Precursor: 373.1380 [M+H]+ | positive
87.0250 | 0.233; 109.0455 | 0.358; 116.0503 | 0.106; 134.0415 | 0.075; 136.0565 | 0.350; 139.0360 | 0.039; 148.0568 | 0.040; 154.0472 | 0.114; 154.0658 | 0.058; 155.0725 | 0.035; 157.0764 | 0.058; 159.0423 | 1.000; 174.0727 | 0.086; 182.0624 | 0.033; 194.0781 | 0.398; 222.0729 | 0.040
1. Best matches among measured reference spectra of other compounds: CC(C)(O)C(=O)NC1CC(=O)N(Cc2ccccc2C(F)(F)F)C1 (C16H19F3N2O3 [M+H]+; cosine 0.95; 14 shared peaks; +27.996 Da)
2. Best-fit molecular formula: C17H19F3N2O4
3. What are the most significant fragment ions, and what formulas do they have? 222.0729 C12H10F2NO+; 194.0781 C11H10F2N+; 159.0423 C8H6F3+; 157.0764 C10H9N2+
4. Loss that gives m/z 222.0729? C5H10FNO3
5. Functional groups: carboxylic acid; amide; lactam; benzene ring; trifluoromethyl
6. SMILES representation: CC(C)(C(=O)O)C(=O)NC1CC(=O)N(Cc2ccccc2C(F)(F)F)C1
7. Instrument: Bruker timsTOF Pro 2
8. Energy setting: 60 eV
9. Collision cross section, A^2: 180.9
